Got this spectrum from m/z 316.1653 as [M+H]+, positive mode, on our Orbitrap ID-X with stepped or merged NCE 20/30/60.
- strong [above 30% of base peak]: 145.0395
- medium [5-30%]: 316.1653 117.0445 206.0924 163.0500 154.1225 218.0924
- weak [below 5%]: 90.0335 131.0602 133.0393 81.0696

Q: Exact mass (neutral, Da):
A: 315.1583
Q: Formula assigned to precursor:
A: C17H22N3O3+
Q: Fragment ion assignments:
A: 218.0924 C11H12N3O2+; 206.0924 C10H12N3O2+; 154.1225 C9H16NO+; 145.0395 C8H5N2O+; 117.0445 C7H5N2+
Q: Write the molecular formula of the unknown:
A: C17H21N3O3
Q: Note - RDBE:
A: 9
Q: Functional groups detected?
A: amide
Q: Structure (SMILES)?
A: O=C(c1ccc2cccnn12)N1CCOC2(CCOCC2)CC1
